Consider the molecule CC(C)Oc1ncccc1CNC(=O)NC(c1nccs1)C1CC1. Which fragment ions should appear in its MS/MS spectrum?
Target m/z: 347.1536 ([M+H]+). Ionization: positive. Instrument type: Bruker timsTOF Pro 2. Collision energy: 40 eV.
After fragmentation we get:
{"masses": [80.0509, 98.0069, 108.0453, 123.0143, 136.0222, 138.0378],
 "heights": [2, 2, 28, 14, 23, 100]}
CCS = 181.3
